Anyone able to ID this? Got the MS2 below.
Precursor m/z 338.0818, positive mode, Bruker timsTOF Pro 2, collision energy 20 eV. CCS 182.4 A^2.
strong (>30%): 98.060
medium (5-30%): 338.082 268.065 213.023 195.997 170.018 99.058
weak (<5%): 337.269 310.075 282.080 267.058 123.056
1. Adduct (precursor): [M+H]+
2. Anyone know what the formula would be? C14H13ClFN5O2
3. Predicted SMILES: CN1CC(NC(=O)c2cn(-c3cccc(Cl)c3F)nn2)CC1=O
